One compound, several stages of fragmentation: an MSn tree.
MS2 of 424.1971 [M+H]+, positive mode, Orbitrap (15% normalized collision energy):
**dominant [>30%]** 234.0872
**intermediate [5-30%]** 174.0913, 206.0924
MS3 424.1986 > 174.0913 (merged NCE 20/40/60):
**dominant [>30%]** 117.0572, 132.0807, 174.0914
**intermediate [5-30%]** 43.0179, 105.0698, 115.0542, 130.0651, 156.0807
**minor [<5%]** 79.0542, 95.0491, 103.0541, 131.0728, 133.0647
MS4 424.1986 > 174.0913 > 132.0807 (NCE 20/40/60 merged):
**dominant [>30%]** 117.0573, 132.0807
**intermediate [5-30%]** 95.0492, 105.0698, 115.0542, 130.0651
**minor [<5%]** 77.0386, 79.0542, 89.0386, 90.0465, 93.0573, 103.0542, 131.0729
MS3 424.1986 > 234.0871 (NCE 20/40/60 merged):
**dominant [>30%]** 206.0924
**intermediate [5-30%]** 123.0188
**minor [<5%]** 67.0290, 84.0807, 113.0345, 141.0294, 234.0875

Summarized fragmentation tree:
C22H26N5O4+ -(C11H14N4O3)-> C11H12NO+ -(C2H2O)-> C9H10N+
C22H26N5O4+ -(C11H14N2O)-> C11H12N3O3+
Identify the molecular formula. C22H25N5O4. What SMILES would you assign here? O=C(C)N1CCC(NC(=O)C2CCCCN2C(=O)c2ccc(=O)[nH]n2)c2ccccc21.
